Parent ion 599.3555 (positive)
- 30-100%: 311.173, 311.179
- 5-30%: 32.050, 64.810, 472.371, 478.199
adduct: [2M+Na]+
formula: C17H24N2O2
groups: methoxy; urea; benzene ring
smiles: COc1ccc(C(NC(=O)NC2(C)CCC2)C2CC2)cc1
instrument: Bruker timsTOF Pro 2
collision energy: 20 eV
ccs: 240.1
